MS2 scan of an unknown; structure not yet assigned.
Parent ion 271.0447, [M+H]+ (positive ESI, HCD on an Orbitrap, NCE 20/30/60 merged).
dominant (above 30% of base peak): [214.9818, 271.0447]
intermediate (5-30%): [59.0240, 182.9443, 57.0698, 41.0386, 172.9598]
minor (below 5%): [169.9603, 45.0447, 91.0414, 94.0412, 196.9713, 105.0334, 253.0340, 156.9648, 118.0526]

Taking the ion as [M+H]+, the neutral mass is 271.0447 - 1.0073 = 270.0374 Da.
Allowing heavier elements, C11H15BrN2O fits at +2.4 ppm (RDBE 5).
Can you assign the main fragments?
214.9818 C7H8BrN2O+, loss of butene (C4H8)
182.9443 C7H4BrO+, loss of C4H12N2
169.9603 C6H5BrN+, loss of C5H11NO
59.0240 CH3N2O+, loss of C10H13Br
57.0698 C4H9+, loss of C7H7BrN2O; butyl cation
45.0447 CH5N2+, loss of C10H11BrO
41.0386 C3H5+, loss of C8H11BrN2O
Assign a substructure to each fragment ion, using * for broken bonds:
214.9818 *NNC(=O)c1ccc(Br)cc1
182.9443 *C(=O)c1ccc(Br)cc1
59.0240 *NNC(*)=O
57.0698 *CCCC
Ontology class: Benzoic acids and derivatives
Our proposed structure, CCCCNNC(=O)c1ccc(Br)cc1, matches the formula C11H15BrN2O.
